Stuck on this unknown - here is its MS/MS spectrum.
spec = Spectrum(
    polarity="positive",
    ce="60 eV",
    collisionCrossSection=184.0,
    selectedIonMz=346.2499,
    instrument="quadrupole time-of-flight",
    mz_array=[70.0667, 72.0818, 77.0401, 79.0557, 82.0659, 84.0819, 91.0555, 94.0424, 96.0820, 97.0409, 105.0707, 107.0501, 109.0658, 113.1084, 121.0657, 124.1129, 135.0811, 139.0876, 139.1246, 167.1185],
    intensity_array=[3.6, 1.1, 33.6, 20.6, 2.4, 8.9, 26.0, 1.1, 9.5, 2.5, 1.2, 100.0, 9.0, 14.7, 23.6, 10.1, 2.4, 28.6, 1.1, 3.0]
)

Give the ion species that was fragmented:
[M+H]+
Exact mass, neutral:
345.2416
Q: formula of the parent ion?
C20H32N3O2+
Fragment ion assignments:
139.0876 C7H11N2O+, 121.0657 C8H9O+, 107.0501 C7H7O+, 91.0555 C7H7+, 77.0401 C6H5+
Which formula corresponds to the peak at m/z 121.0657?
C8H9O+
What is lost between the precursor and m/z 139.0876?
C13H21NO
Do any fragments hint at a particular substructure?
91.0555 = benzyl/tropylium, 77.0401 = phenyl, 70.0667 = pyrrolinium (proline/pyrrolidine immonium)
So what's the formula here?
C20H31N3O2
What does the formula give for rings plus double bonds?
7
What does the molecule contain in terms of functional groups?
tertiary amine, urea, benzene ring, pyrrolidine
Putative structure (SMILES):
CC(C)COc1ccccc1CNC(=O)N1CCC(N2CCCC2)C1
Putative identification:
N-{[2-(2-methylpropoxy)phenyl]methyl}-[1,3'-bipyrrolidine]-1'-carboxamide
